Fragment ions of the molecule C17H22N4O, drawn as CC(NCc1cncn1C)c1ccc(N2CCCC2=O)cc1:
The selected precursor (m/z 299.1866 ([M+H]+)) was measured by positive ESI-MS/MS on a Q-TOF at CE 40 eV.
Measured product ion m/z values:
tall [30-100%]: 83.061 [C4H7N2+], 188.108 [C12H14NO+]
medium [5-30%]: 170.097 [C12H12N+], 299.187 [C17H23N4O+]
short [0-5%]: 95.061 [C5H7N2+], 120.081 [C8H10N+]
CCS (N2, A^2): 165.3
